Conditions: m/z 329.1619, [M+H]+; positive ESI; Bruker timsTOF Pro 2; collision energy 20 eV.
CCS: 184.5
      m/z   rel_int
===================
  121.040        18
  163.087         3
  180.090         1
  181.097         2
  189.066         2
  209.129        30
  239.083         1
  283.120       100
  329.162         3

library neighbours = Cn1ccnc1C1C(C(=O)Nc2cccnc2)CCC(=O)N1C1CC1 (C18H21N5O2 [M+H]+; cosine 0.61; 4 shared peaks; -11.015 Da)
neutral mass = 328.1535
candidate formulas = C9H22ClFN8O2 (+2.4 ppm), C17H20N4O3 (+3.3 ppm), C15H30Cl2O3 (-7.9 ppm); 43 CHNOPSFCl formulas within 10 ppm
formula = C17H20N4O3
fragments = 283.120 C15H15N4O2+; 209.129 C11H17N2O2+; 121.040 C6H5N2O+
smiles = CCNc1ccc(C(=O)OCC)cc1NC(=O)Cc1cncnc1
